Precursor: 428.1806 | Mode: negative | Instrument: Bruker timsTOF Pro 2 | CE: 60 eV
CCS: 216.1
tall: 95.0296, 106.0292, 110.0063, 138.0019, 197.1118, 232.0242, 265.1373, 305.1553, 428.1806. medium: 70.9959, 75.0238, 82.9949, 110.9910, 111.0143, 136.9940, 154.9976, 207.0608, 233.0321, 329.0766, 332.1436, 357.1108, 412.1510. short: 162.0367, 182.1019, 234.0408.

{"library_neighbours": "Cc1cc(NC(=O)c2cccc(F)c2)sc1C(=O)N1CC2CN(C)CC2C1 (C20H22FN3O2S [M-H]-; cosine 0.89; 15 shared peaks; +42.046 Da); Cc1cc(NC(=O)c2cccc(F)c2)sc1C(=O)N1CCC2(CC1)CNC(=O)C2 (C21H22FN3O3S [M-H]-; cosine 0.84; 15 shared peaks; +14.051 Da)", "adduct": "[M-H]-", "candidate_formulas": "C23H28FN3O2S (-1.7 ppm), C17H36ClN3O3S2 (-1.8 ppm), C13H23F4N9O3 (+4.4 ppm), C15H29F2N5O5S (+5.0 ppm); 124 CHNOPSFCl formulas within 10 ppm", "formula": "C23H28FN3O2S", "fragments": "329.0766 C17H14FN2O2S-; 265.1373 C14H21N2OS-; 233.0321 C12H8FNOS-; 232.0242 C12H7FNOS-; 138.0019 C6H4NOS-; 136.9940 C6H3NOS-; 110.0063 C5H4NS-; 95.0296 C6H4F-", "smiles": "C1C(C2CCN(C)CC2)CCN1C(=O)c1sc(NC(=O)c2cccc(F)c2)cc1C"}
